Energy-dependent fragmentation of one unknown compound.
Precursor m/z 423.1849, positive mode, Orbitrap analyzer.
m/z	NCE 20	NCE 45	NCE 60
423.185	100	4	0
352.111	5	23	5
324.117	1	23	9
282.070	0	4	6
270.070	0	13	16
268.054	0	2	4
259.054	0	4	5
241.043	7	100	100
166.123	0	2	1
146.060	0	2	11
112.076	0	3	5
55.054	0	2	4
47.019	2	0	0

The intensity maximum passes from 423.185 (C23H27N4O2S+) at low energy to 241.043 (C13H9N2OS+) at high energy.
ADDUCT	[M+H]+
FRAGMENTS	352.111 C19H18N3O2S+, 324.117 C18H18N3OS+, 270.070 C14H12N3OS+, 241.043 C13H9N2OS+
FORMULA	C23H26N4O2S
NAME	N-(CYCLOPROPYLMETHYL)-1-[3-(4-METHYLPHENYL)-4-OXO-3H,4H-THIENO[3,2-D]PYRIMIDIN-2-YL]PIPERIDINE-4-CARBOXAMIDE
SMILES	Cc1ccc(-n2c(N3CCC(C(=O)NCC4CC4)CC3)nc3ccsc3c2=O)cc1
